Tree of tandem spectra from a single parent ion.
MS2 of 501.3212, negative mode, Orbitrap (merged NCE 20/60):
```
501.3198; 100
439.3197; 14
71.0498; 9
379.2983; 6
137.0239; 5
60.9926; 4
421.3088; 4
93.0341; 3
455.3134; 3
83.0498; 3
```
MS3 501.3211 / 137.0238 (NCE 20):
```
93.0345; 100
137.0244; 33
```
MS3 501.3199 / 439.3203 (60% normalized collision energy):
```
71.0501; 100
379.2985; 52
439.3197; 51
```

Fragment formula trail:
C30H45O6-, minus CH2O3 gives C29H43O3-
Q: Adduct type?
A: [M-H]-
Q: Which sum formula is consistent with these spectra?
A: C30H46O6
Q: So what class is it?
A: Prenol lipids / Triterpenoids
Q: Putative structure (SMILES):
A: CC1CCC2(C(=O)O)CCC3(C)C(=CCC4C5(C)CCC(O)C(C)(C(=O)O)C5CCC43C)C2C1(C)O
Q: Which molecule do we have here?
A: Ilexgenin A
Q: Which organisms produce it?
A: Ilex rotunda, Ilex pubescens, Ilex macropoda
